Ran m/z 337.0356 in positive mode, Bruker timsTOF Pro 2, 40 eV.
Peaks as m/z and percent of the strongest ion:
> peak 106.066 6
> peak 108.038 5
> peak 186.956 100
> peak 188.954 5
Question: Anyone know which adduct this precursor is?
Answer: [M+H]+
Question: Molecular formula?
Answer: C15H14BrFN2O
Question: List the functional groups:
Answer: amide; secondary amine; benzene ring; aryl fluoride; aryl bromide
Question: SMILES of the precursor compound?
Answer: NC(=O)C(NCc1ccc(F)cc1Br)c1ccccc1
Question: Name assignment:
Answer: 2-{[(2-bromo-4-fluorophenyl)methyl]amino}-2-phenylacetamide
